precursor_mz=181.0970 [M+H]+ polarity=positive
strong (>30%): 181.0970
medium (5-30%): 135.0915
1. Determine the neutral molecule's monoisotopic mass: 180.0899
2. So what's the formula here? C9H12N2O2
3. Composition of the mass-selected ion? C9H13N2O2+
4. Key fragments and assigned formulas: 135.0915 C8H11N2+
5. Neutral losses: CH2O2 (formic acid (or H2O + CO)) to 135.0915
6. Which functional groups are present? carboxylic acid, imidazole
7. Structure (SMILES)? Cc1nc2c([nH]1)CC(C(=O)O)CC2
8. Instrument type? Orbitrap ID-X
9. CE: NCE 20
